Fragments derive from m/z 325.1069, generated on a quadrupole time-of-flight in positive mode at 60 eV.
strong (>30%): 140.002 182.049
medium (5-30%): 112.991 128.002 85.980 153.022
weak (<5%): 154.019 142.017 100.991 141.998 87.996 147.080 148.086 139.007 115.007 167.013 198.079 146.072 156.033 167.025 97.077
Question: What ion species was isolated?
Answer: [M+H]+
Question: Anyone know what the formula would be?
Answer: C14H17ClN4O3
Question: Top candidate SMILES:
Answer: O=C(NC1(C(=O)O)CCC1)c1nc(N2CCCC2)ncc1Cl
